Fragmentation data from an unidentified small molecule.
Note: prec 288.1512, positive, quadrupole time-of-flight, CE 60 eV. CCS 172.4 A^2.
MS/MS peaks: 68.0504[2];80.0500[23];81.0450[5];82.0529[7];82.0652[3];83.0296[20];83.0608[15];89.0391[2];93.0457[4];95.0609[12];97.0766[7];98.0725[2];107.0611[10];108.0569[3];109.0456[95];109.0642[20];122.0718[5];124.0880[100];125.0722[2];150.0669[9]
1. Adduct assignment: [M+H]+
2. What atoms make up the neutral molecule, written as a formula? C16H18FN3O
3. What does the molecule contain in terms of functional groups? amide, benzene ring, pyrazole, aryl fluoride
4. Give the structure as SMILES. Cn1nc(C2CCC2)cc1NC(=O)Cc1cccc(F)c1
5. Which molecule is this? N-(3-cyclobutyl-1-methyl-1H-pyrazol-5-yl)-2-(3-fluorophenyl)acetamide
